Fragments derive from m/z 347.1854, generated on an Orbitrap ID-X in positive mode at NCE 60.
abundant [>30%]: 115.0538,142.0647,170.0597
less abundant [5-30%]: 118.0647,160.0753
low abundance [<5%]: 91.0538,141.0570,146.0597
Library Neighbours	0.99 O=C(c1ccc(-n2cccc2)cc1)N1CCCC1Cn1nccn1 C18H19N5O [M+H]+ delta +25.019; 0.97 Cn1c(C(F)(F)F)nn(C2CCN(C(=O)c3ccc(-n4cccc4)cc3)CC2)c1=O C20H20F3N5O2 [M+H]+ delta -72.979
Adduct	[M+H]+
Candidate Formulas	C14H19FN10 (+0.9 ppm), C11H28F2N6S2 (-1.1 ppm), C17H27FO6 (-3.0 ppm), C21H22N4O (-3.6 ppm), C13H23FN6O4 (+4.7 ppm); 23 CHNOPSFCl formulas within 5 ppm
Formula	C21H22N4O
Groups	amide; benzene ring; piperidine; pyrrolidine; pyrazole
Smiles	O=C(c1ccc(-n2cccc2)cc1)N1C2CCC1CC(n1cccn1)C2
